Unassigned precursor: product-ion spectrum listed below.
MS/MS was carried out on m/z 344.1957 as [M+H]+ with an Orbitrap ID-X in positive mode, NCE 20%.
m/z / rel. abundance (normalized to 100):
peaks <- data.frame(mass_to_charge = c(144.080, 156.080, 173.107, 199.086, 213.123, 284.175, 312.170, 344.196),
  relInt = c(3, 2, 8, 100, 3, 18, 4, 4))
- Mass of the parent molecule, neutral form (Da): 343.1896
- Proposed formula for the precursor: C19H26N3O3+
- Formula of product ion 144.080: C10H10N+
- Molecular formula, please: C19H25N3O3
- Which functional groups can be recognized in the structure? ester; methoxy; urea; benzene ring; indole
- Propose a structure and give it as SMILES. C1Cc2c([nH]c3ccccc23)CN1C(=O)NC(CC(C)C)C(=O)OC
